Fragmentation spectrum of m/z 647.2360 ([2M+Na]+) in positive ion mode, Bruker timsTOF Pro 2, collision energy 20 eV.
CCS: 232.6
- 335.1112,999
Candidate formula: C16H16N4O3. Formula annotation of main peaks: 335.1112 C16H16N4NaO3+.
